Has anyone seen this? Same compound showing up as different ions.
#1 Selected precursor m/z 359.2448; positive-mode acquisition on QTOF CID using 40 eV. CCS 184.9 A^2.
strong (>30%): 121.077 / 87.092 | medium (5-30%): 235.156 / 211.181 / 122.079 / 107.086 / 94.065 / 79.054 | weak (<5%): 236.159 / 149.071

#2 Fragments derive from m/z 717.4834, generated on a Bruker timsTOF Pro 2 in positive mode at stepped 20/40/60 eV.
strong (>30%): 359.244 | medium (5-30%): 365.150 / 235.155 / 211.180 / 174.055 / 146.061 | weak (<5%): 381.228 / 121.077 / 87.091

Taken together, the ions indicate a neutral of 358.2375 from 359.2448 as [M+H]+, 358.2381 from 717.4834 as [2M+H]+.
Q: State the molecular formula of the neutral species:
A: C20H30N4O2
Q: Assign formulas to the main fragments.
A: from the [M+H]+ precursor, 235.156 C12H19N4O+; 211.181 C12H23N2O+; 121.077 C7H9N2+; 87.092 C4H11N2+; 79.054 C6H7+
Q: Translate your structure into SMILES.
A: n1cc2c([nH]1)CC(C(=O)N1CCN(C(=O)CCC3CCCC3)CC1)CC2
